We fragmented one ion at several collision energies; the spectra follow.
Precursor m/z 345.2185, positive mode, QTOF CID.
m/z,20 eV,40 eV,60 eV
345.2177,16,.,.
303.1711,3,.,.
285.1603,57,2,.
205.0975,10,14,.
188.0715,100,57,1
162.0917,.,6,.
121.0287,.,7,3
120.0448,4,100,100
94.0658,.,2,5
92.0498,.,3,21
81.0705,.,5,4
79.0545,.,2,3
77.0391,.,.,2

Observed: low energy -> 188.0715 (C11H10NO2+) base peak; high energy -> 120.0448 (C7H6NO+) base peak.
adduct	[M+H]+
fragments	285.1603 C17H21N2O2+; 205.0975 C11H13N2O2+; 188.0715 C11H10NO2+; 120.0448 C7H6NO+; 92.0498 C6H6N+
formula	C20H28N2O3
smiles	C1CC1C(=O)Nc1ccc(C(=O)NC2CCC(OC(C)C)CC2)cc1
